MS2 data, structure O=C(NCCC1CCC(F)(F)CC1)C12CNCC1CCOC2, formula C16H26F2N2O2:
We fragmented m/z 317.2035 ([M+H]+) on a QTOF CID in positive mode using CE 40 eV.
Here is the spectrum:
above 30% of base peak: m/z 97.066 [C6H9O+], 126.092 [C7H12NO+], 154.087 [C8H12NO2+]
5-30%: m/z 79.056, 82.067 [C5H8N+], 108.082, 125.061 [C7H9O2+], 153.103, 297.198 [C16H26FN2O2+], 299.194 [C16H25F2N2O+], 317.204 [C16H27F2N2O2+]
below 5%: m/z 94.066
CCS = 177.9
